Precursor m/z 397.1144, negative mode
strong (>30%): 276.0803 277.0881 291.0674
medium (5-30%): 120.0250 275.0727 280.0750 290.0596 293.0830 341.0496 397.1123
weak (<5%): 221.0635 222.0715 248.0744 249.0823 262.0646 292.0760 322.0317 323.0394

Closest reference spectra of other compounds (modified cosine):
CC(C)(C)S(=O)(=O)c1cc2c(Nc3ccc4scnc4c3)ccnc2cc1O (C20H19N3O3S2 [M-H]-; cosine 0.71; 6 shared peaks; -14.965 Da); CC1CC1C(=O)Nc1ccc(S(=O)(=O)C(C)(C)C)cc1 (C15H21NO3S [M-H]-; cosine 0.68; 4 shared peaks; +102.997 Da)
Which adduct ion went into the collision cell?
[M-H]-
Which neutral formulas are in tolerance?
C20H16F6N2 (-0.2 ppm), C20H19FN4O2S (+1.0 ppm), C17H26ClF2O4P (-2.1 ppm); 91 CHNOPSFCl formulas within 5 ppm
Give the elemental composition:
C20H19FN4O2S
Elemental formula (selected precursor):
C20H18FN4O2S-
Chemical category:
Organoheterocyclic compounds > Quinolines and derivatives > Aminoquinolines and derivatives
Top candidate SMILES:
CC(C)(C)S(=O)(=O)c1ccc2nccc(Nc3n[nH]c4ccc(F)cc34)c2c1
Instrument:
Orbitrap ID-X
Collision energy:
NCE 45%
